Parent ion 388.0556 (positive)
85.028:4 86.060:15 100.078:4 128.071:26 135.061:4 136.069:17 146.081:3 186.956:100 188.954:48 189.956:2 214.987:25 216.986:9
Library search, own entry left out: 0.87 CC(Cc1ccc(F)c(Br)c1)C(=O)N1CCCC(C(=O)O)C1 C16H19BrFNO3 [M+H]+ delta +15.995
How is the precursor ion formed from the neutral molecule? [M+H]+
Neutral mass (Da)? 387.0481
Empirical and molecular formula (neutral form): C16H19BrFNO4
Annotate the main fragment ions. 214.987 C9H9BrF+; 186.956 C7H5BrF+; 136.069 C9H9F+; 128.071 C6H10NO2+; 86.060 C4H8NO+
Molecular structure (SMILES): c1(CC(C)C(=O)N2CCOC(CC(=O)O)C2)ccc(F)c(Br)c1
Instrument: Bruker timsTOF Pro 2
Which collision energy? 40 eV
Collision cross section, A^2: 168.4
